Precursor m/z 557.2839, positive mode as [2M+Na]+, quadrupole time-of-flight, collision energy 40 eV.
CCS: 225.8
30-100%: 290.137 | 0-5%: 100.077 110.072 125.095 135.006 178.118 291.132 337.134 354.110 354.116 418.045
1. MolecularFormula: C14H21NO4
2. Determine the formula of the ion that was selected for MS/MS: C28H42N2NaO8+
3. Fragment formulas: 290.137 C14H21NNaO4+; 110.072 C7H10O+
4. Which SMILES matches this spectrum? CCOC1CC(NC(=O)C2CC2C(=O)O)C12CCC2
5. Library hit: 2-({3-ethoxyspiro[3.3]heptan-1-yl}carbamoyl)cyclopropane-1-carboxylic acid
